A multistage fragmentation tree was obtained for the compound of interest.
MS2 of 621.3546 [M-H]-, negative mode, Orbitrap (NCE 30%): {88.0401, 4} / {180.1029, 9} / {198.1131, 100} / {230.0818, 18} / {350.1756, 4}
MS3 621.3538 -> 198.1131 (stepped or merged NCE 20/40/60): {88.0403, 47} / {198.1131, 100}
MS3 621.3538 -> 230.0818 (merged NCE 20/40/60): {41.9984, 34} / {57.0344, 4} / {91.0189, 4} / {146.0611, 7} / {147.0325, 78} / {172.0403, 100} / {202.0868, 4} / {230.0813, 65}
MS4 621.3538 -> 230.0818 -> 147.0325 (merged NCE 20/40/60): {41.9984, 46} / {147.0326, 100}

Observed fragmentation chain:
C36H49N2O7- -(C26H33NO4)-> C10H16NO3-
Provide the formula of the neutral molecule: C36H50N2O7
Which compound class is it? Phenylpropanoids and polyketides / Macrolactams
Which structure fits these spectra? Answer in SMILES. COC1C=CC=CC=CCC(OC(=O)C(C)NC(=O)C2CCCCC2)C(C)C(O)C(C)=CCCc2cc(O)cc(c2)NC(=O)C1
Can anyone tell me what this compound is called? Trienomycin A
